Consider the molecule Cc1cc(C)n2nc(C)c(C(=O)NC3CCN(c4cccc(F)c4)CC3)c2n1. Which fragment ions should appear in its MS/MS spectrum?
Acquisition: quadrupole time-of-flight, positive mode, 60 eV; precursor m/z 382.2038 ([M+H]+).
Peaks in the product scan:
strong (>30%): 188.0823 [C10H10N3O+]
medium (5-30%): 133.0765 160.0876 107.0607 [C6H7N2+]
weak (<5%): 134.0747 93.0449
